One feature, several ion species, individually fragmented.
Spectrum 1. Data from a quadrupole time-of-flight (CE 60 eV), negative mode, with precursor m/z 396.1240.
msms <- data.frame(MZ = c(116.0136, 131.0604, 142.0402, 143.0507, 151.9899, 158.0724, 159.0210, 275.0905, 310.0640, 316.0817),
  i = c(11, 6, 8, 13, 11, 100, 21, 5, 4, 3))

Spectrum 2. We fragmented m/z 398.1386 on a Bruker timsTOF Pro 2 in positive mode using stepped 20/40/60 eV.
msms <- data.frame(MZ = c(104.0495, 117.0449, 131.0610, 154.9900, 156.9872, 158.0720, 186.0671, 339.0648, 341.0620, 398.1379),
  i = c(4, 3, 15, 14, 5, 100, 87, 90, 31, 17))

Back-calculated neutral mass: 397.1313 from 396.1240 as [M-H]-, 397.1313 from 398.1386 as [M+H]+.
Which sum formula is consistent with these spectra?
C20H20ClN5O2
Q: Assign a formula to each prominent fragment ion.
from the [M+H]+ precursor, 339.0648 C17H12ClN4O2+, 186.0671 C10H8N3O+, 158.0720 C9H8N3+
Structure, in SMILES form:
CCCNC(=O)c1ccc(NC(=O)c2cncc(-c3cnn(C)c3)c2)cc1Cl
Common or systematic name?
N-[3-chloro-4-(propylcarbamoyl)phenyl]-5-(1-methyl-1H-pyrazol-4-yl)pyridine-3-carboxamide
